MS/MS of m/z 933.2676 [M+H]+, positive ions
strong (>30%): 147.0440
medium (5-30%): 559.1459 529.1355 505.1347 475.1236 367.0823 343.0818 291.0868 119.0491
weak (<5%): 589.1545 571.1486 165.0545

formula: C43H48O23
fragments: 367.0823 C20H15O7+; 343.0818 C18H15O7+; 165.0545 C9H9O3+; 147.0440 C9H7O2+; 119.0491 C8H7O+
class: Flavonoid glycosides
smiles: COc1cc(-c2cc(=O)c3c(O)c(C4OC(CO)C(O)C(OC5OC(CO)C(O)C(O)C5OC5OC(CO)C(O)C(O)C5O)C4OC(=O)C=Cc4ccc(O)cc4)c(O)cc3o2)ccc1O
instrument: Orbitrap ID-X
collision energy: NCE 30
